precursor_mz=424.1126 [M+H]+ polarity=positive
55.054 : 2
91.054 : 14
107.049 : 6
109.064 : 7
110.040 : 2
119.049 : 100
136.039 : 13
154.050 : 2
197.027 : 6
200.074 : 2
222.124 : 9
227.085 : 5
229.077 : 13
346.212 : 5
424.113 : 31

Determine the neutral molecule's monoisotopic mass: 423.1053
Assigned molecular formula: C22H18FN3O3S
Which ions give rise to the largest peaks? 197.027 C9H9O3S+; 119.049 C8H7O+; 91.054 C7H7+
Annotated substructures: amide; sulfone; benzene ring; imidazole; aryl fluoride
Putative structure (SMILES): c1cc(C)c(C(=O)Nc2ccc(-c3nc4c(F)cccc4[nH]3)cc2)cc1S(C)(=O)=O
Which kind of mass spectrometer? Orbitrap ID-X
Which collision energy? stepped or merged NCE 20/60
